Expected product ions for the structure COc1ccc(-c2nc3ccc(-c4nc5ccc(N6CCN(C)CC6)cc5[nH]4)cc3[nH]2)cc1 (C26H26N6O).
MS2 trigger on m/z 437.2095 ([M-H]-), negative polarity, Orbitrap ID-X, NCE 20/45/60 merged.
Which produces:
m=338.1032 i=9 (C20H12N5O-)
m=351.1112 i=12 (C21H13N5O-)
m=363.1110 i=16 (C22H13N5O-)
m=365.1268 i=2 (C22H15N5O-)
m=394.1895 i=6
m=422.1846 i=93 (C25H22N6O-)
m=437.2080 i=100 (C26H25N6O-)
